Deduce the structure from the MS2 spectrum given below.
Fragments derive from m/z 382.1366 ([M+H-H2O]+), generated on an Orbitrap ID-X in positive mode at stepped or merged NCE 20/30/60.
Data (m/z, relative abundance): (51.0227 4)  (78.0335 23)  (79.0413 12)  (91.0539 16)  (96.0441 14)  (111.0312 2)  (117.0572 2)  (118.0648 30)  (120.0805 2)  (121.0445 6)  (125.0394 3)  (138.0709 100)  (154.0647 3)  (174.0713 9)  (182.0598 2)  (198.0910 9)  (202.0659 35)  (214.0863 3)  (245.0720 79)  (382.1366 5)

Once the [M+H-H2O]+ adduct is accounted for, M = 382.1366 + 17.0033 = 399.1399 Da.
Tolerance 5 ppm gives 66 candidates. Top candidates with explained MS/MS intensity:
C22H23FNO3P -0.2 ppm, 100%
C12H21F3N7O3P +0.8 ppm, 100%
C21H19F2N3O3 +1.1 ppm, 100%
C18H20F3N3O4 -1.8 ppm, 100%
C11H17F4N9O3 +2.1 ppm, 100%
Tie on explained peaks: C21H19F2N3O3 vs C18H20F3N3O4. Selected C21H19F2N3O3 at +1.1 ppm, RDBE 13.
Formulas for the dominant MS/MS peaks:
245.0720 C13H10FN2O2+, loss of C8H8FN
202.0659 C12H9FNO+, loss of C9H9FN2O
138.0709 C8H9FN+, loss of C13H9FN2O2
118.0648 C8H8N+, loss of C13H10F2N2O2
96.0441 C5H6NO+, loss of C16H12F2N2O
91.0539 C7H7+, loss of C14H11F2N3O2; benzyl/tropylium
78.0335 C5H4N+, loss of C16H14F2N2O2
All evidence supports C21H19F2N3O3 with the connectivity O=C(NCc1ccc(Oc2cccnc2)c(F)c1)NCC(O)c1ccc(F)cc1.
